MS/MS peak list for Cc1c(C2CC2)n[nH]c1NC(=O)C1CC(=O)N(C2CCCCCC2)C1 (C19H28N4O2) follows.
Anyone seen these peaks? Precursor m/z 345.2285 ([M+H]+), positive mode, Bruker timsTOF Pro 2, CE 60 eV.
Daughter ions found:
(94.066 26)
(96.057 25)
(97.064 55)
(97.102 35)
(110.072 37)
(119.061 27)
(121.077 37)
(130.066 28)
(131.070 31)
(133.064 23)
(134.071 21)
(138.103 299)
(147.093 34)
(150.103 40)
(159.080 24)
(164.083 55)
(174.103 999)
(192.114 268)
(220.108 23)
CCS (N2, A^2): 191.1
